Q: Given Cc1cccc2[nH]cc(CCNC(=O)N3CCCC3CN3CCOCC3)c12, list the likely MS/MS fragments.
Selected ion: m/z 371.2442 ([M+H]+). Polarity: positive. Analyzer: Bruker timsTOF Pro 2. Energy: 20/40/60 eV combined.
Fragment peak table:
371.2448[100] <C21H31N4O2+>
284.1764[12] <C17H22N3O+>
197.1290[9] <C10H17N2O2+>
171.1497[78] <C9H19N2O+>
158.0969[46] <C11H12N+>
143.0735[15] <C10H9N+>
127.0871[49] <C6H11N2O+>
84.0816[78] <C5H10N+>
